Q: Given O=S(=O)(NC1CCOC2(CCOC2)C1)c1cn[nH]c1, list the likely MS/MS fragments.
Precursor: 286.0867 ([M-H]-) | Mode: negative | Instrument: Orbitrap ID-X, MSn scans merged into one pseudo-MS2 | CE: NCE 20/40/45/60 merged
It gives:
286.0867 (100, C11H16N3O4S-), 129.9842 (10, C3H2N2O2S-), 82.0172 (6), 67.0298 (75, C3H3N2-), 66.0223 (17, C3H2N2-)
